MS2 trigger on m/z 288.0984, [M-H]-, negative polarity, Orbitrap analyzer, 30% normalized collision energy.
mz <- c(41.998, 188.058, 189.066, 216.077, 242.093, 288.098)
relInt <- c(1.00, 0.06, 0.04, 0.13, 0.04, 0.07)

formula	C14H15N3O4
smiles	COc1cccc(-c2noc(N3CCCC3C(=O)O)n2)c1
